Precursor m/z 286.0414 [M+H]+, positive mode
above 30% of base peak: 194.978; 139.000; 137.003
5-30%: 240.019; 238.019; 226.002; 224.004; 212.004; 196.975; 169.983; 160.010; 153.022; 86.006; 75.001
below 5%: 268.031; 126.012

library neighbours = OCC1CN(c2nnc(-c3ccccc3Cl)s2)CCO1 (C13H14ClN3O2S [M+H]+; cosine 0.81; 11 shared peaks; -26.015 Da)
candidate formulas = C11H12ClN3O2S (+0.9 ppm), C6H7ClF3N7O (-4.0 ppm), C10H17Cl2NO2S (-5.5 ppm), C12H4F5N3 (+5.6 ppm), C10H9FN3O4P (+9.3 ppm); 44 CHNOPSFCl formulas within 10 ppm
formula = C11H12ClN3O2S
neutral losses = H2O (water) to 268.031
groups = alcohol, benzene ring, aryl chloride
smiles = c1(-c2nnc(NCC(O)CO)s2)ccccc1Cl
instrument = Bruker timsTOF Pro 2
collision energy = 40 eV
ccs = 161.1
